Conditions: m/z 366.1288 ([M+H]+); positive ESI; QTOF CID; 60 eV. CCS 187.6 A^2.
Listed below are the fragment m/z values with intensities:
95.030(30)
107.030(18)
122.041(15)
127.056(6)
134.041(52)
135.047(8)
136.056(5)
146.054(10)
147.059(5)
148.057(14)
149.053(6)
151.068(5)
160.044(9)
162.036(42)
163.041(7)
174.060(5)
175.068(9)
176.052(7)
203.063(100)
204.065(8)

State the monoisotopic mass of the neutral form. 365.1209. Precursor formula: C17H21FN3O3S+. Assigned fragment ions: 175.068 C10H8FN2+; 95.030 C6H4F+. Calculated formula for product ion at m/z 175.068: C10H8FN2+. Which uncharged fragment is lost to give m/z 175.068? C7H13NO3S. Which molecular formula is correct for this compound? C17H20FN3O3S. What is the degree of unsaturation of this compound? 9. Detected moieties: amide, benzene ring, pyrazole, aryl fluoride. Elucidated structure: Cc1nn(-c2cccc(F)c2)cc1C(=O)N1CCS(=O)(=O)CC(C)C1.
